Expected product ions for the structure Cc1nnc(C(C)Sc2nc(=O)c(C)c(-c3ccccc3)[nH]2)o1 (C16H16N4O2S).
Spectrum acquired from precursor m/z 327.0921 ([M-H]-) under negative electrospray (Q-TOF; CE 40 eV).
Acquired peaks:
243.0592   0.06 [C13H11N2OS-]
217.0447   1.00 [C11H9N2OS-]
215.0285   0.22 [C11H7N2OS-]
209.0711   0.04
CCS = 185.0
